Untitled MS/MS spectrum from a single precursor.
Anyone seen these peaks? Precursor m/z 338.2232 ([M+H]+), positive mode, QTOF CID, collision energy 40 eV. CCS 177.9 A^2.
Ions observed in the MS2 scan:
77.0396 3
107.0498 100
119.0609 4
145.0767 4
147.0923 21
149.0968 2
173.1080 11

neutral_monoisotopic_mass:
337.2154
Give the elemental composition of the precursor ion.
C21H28N3O+
Main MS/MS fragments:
173.1080 C11H13N2+; 147.0923 C9H11N2+; 145.0767 C9H9N2+; 119.0609 C7H7N2+; 107.0498 C7H7O+
Calculated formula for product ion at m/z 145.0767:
C9H9N2+
Interpret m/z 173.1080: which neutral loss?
C10H15NO
Diagnostic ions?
107.0498 = hydroxybenzyl, 77.0396 = phenyl
MolecularFormula:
C21H27N3O
How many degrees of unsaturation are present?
10
What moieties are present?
secondary amine, benzene ring, imidazole
What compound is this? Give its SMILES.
CCn1c(C(C)NCc2ccc(OC(C)C)cc2)nc2ccccc21
